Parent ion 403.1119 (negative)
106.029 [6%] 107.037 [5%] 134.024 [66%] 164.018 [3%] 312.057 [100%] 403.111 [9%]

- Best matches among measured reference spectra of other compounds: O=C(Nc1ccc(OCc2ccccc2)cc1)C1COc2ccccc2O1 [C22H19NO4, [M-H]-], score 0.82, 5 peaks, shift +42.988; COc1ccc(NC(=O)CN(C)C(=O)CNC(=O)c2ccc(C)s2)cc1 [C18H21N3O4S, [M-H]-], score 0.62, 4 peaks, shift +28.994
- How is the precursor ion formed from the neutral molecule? [M-H]-
- Which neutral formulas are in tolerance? C23H20N2O3S (-0.7 ppm), C9H22F5N6O2PS (+2.2 ppm), C14H19F2N6O4P (+4.5 ppm), C9H19F6N6O3P (+7.8 ppm), C8H22ClF4N8O2P (-9.0 ppm); 192 CHNOPSFCl formulas within 10 ppm
- Molecular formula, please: C23H20N2O3S
- Identify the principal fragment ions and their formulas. 312.057 C16H12N2O3S-, 164.018 C8H6NOS-, 134.024 C7H4NO2-, 107.037 C6H5NO-, 106.029 C6H4NO-
- Structure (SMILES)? c12ccccc1N(CC(=O)Nc1ccc(OCc3ccccc3)cc1)C(=O)CS2
- MS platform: Bruker timsTOF Pro 2
- Which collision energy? 20/40/60 eV combined
- Collision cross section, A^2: 219.6
